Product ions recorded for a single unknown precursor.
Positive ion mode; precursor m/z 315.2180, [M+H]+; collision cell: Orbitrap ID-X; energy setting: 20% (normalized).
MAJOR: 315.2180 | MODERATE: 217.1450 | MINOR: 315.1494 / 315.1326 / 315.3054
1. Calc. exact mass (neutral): 314.2107
2. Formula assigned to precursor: C18H27N4O+
3. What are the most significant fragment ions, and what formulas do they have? 217.1450 C12H17N4+
4. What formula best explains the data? C18H26N4O
5. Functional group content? amide; pyridine; pyrrolidine; imidazole
6. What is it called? 1-(3-{3-ETHYL-3H-IMIDAZO[4,5-B]PYRIDIN-2-YL}PYRROLIDIN-1-YL)-3,3-DIMETHYLBUTAN-1-ONE
7. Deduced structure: CCn1c(C2CCN(C(=O)CC(C)(C)C)C2)nc2cccnc21
